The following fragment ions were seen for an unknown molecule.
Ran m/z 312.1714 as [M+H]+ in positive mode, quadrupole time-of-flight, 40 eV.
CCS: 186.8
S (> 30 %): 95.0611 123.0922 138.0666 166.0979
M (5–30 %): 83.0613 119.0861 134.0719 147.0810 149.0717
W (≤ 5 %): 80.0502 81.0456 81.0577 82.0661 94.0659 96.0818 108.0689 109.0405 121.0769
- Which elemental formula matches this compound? C18H21N3O2
- Report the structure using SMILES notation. Cc1ccc2c(c1C)OCC2NC(=O)c1cc(C2CC2)nn1C
